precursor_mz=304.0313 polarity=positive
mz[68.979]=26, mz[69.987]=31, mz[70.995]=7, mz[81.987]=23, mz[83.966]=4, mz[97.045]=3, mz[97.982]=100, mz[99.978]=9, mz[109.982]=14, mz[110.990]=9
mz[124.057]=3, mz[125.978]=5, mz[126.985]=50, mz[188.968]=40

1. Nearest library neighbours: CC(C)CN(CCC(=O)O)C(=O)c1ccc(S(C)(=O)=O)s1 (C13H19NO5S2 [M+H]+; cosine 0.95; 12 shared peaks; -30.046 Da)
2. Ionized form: [M+H]+
3. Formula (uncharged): C11H13NO5S2
4. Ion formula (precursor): C11H14NO5S2+
5. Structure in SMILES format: CS(=O)(=O)c1ccc(C(=O)NCC2(C(=O)O)CC2)s1
6. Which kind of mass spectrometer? Bruker timsTOF Pro 2
7. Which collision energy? 60 eV
8. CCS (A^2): 169.7
